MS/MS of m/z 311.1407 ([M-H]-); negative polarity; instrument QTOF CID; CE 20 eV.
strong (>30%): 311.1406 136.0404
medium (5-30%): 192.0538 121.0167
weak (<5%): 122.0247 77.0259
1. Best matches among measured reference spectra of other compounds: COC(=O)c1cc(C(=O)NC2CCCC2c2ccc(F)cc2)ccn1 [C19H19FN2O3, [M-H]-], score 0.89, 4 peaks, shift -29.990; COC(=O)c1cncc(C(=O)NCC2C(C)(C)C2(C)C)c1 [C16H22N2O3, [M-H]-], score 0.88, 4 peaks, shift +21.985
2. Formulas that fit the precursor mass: C18H20N2O3 (+1.9 ppm), C14H24F3O2P (+4.4 ppm), C10H25ClN6OS (-6.2 ppm); 37 CHNOPSFCl formulas within 10 ppm
3. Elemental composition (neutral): C18H20N2O3
4. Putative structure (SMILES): COC(=O)c1cc(C(=O)NCC(C)c2cccc(C)c2)ccn1
5. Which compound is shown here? methyl 4-{[2-(3-methylphenyl)propyl]carbamoyl}pyridine-2-carboxylate
